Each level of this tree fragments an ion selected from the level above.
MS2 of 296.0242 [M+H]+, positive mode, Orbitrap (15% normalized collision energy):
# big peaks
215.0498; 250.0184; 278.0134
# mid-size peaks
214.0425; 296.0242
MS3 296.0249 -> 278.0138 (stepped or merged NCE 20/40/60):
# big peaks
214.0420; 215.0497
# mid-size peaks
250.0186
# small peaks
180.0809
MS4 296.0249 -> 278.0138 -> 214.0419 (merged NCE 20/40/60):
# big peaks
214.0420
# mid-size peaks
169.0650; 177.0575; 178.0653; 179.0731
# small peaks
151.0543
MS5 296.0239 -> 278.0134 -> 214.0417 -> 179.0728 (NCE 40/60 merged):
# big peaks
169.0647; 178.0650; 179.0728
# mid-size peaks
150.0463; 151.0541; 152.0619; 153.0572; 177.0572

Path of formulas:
C14H12Cl2NO2+ -(H2O)-> C14H10Cl2NO+ -(CHClO)-> C13H9ClN+ -(Cl)-> C13H9N+
{"formula": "C14H11Cl2NO2", "class": "Halobenzenes", "smiles": "OC(=O)Cc1ccccc1Nc1c(Cl)cccc1Cl", "name": "diclofenac"}
